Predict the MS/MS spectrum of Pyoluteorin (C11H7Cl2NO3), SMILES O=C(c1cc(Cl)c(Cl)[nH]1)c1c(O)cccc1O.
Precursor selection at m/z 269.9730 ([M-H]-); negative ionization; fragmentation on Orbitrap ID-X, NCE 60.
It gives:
41.003 : 6
65.039 : 14
67.018 : 5
91.018 : 57
109.029 : 90
133.956 : 100
135.008 : 22
233.996 : 4
